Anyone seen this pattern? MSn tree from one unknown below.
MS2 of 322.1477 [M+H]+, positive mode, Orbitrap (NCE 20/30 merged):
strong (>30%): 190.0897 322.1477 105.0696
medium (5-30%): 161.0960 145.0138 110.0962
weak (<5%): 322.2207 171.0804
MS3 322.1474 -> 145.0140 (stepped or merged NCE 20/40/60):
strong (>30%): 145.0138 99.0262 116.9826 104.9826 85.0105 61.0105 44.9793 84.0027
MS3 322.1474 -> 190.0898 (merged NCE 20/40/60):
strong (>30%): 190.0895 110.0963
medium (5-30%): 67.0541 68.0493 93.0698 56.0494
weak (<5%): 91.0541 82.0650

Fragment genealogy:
C17H24NO3S+ -(C9H8O)-> C8H16NO2S+
- MolecularFormula: C17H23NO3S
- SMILES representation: O=S(C)(=O)C1CC2CCC(C1)N2C(=O)Cc1cccc(C)c1
